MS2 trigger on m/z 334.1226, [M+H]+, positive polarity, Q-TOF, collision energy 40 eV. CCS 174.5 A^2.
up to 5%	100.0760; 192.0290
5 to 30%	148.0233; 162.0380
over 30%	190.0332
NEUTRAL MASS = 333.1147
PRECURSOR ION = C16H20N3O3S+
FRAGMENTS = 190.0332 C10H8NOS+; 162.0380 C9H8NS+; 148.0233 C8H6NS+; 100.0760 C5H10NO+
FORMULA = C16H19N3O3S
RDBE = 9
GROUPS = amide; lactam; thioether; benzene ring
SMILES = CC(C)(CNC(=O)C12CCC(=O)N1c1ccccc1S2)C(N)=O
